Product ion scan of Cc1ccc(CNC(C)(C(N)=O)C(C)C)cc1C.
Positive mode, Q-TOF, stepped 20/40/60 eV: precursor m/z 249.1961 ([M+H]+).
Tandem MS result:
77.0385 : 6;
78.0459 : 2;
79.0545 : 3;
91.0545 : 21;
103.0544 : 5;
104.0618 : 6;
115.0544 : 2;
117.0702 : 5;
119.0859 : 100;
204.1748 : 3
